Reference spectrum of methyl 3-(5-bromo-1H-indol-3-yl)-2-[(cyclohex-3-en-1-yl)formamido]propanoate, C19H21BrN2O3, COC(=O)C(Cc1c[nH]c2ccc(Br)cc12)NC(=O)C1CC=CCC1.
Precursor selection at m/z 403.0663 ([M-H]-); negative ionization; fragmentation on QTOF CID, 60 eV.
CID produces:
94.031 68
110.024 999
136.077 213
162.058 25
164.072 414
